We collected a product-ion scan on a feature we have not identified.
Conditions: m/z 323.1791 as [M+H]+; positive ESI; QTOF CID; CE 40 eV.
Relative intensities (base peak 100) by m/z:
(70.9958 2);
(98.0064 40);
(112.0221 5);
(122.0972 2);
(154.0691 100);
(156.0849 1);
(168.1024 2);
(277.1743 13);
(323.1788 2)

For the [M+H]+ case the neutral comes to 323.1791 - 1.0073 = 322.1718 Da.
Tolerance 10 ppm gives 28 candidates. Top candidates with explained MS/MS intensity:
C17H26N2O2S +1.0 ppm, 100%
C14H27FN2O3S -2.5 ppm, 100%
C14H24F2N2O4 +4.4 ppm, 100%
C9H22F4N6O2 -6.9 ppm, 98%
Fragment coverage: C17H26N2O2S equals C14H24F2N2O4. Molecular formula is C17H26N2O2S (+1.0 ppm, RDBE 6).
Annotated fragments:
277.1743 C16H25N2S+, loss of formic acid (or H2O + CO) (CH2O2)
154.0691 C8H12NS+, loss of C9H15NO2
98.0064 C4H4NS+, loss of C13H23NO2
Product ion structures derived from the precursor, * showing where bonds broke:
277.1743 *C1CC2CCCCC2N1Cc1csc(C(C)(C)C)n1
154.0691 *Cc1csc(C(C)(C)C)n1
98.0064 *Cc1csc(*)n1
With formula C17H26N2O2S, the structure that explains the spectrum is CC(C)(C)c1nc(CN2C(C(=O)O)CC3CCCCC32)cs1.
